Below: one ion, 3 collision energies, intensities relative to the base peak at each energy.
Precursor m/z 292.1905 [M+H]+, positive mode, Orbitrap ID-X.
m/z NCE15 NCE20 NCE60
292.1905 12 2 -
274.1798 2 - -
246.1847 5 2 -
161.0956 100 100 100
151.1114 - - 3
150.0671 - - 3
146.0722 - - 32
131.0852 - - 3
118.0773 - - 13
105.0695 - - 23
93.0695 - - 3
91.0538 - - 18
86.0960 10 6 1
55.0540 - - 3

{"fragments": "161.0956 C11H13O+, 146.0722 C10H10O+, 118.0773 C9H10+", "formula": "C17H25NO3", "smiles": "CC(C)CC(NC(=O)c1ccc(C(C)(C)C)cc1)C(=O)O"}
